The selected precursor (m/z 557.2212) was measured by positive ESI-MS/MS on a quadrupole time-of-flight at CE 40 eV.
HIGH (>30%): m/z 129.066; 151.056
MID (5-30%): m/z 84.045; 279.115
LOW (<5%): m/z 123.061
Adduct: [2M+H]+
Formula: C14H15FN2O3
Precursor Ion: C28H31F2N4O6+
Rdbe: 8
Smiles: O=C1CCC(C(=O)NC2CCOc3c(F)cccc32)N1
Name: (2R)-N-(8-fluoro-3,4-dihydro-2H-1-benzopyran-4-yl)-5-oxopyrrolidine-2-carboxamide
